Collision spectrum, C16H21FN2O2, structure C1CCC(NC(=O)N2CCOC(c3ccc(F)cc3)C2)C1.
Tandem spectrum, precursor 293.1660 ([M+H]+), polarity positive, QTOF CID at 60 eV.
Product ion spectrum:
91.0548 34
101.0391 39 C8H5+
109.0453 100 C7H6F+
121.0451 32 C8H6F+
136.0566 40 C8H7FN+
137.0640 53 C8H8FN+
146.0535 31 C10H7F+
148.0564 32 C9H7FN+
